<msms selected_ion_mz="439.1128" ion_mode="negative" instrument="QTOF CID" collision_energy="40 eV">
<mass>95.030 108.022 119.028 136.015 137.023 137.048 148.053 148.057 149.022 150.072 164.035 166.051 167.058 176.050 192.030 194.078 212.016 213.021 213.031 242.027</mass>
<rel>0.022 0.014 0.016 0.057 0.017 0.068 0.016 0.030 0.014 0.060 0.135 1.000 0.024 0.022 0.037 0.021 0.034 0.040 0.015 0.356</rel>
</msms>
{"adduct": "[M+HCOO]-", "formula": "C19H17F3N2O4", "fragments": "242.027 C10H6F2NO4-, 192.030 C9H6NO4-, 166.051 C8H8NO3-, 164.035 C8H6NO3-, 150.072 C9H9FN-, 148.057 C9H7FN-", "smiles": "c1ccc(C2CC2NC(=O)NCc2cc3c(cc2OC(F)F)OCO3)cc1F", "name": "1-{[6-(difluoromethoxy)-1,3-dioxaindan-5-yl]methyl}-3-[(1R,2S)-2-(3-fluorophenyl)cyclopropyl]urea"}
